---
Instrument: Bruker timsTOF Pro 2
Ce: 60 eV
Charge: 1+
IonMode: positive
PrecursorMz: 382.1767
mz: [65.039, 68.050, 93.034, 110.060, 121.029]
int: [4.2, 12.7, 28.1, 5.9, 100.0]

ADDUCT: [M+H]+
FORMULA: C21H23N3O4
SMILES: Cc1cc(C2CCCN2C(=O)c2ccc(OCc3c(C)noc3C)cc2)no1
